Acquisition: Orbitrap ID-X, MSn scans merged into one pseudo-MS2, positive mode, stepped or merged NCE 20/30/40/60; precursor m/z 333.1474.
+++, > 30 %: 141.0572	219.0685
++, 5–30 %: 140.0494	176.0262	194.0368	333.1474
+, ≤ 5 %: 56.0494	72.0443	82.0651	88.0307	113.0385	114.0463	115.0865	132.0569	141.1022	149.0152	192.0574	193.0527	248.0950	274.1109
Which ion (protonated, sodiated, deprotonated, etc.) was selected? [M+H]+
Possible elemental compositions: C13H26ClFO6 (-0.2 ppm), C17H21ClN4O (-0.8 ppm), C9H25ClN6O3S (+1.2 ppm), C12H18F2N6O3 (-2.2 ppm), C16H25ClO5 (+3.2 ppm); 29 CHNOPSFCl formulas within 5 ppm
Which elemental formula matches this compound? C17H21ClN4O
Count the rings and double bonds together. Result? 9
Which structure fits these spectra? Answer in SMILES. C1CN(CC(=O)NC)CCN1c1ccc2ccc(Cl)c(C)c2n1
